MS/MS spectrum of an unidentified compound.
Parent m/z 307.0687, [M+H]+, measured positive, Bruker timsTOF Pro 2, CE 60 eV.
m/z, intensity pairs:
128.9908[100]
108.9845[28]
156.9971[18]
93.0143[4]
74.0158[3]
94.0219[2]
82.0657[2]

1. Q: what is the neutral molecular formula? C12H16ClFN2O2S
2. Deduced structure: CNC1CCCN(S(=O)(=O)c2ccc(F)c(Cl)c2)C1
